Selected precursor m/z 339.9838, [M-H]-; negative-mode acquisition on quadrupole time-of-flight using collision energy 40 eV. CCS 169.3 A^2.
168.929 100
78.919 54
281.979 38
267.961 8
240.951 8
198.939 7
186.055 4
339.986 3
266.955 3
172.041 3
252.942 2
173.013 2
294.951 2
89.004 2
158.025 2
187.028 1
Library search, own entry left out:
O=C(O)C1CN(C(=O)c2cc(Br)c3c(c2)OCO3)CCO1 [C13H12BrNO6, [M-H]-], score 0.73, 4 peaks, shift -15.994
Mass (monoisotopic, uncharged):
340.9899
Molecular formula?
C13H12BrNO5
Precursor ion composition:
C13H11BrNO5-
Diagnostic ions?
78.919 = bromide
Q: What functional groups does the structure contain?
lactone, amide, benzene ring, aryl bromide
Give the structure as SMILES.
CC1(NC(=O)c2cc(Br)c3c(c2)OCO3)CCOC1=O
